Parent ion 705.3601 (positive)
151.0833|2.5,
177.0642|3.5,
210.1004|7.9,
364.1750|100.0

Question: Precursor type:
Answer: [2M+Na]+
Question: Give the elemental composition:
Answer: C18H23N5O2
Question: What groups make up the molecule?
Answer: lactam; urea; benzene ring; pyrazole
Question: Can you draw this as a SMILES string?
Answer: CC(NC(=O)NC1C(=O)NCCC1C)c1ccccc1-n1cccn1
Question: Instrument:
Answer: Bruker timsTOF Pro 2
Question: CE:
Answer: 20/40/60 eV combined
Question: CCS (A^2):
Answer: 257.6
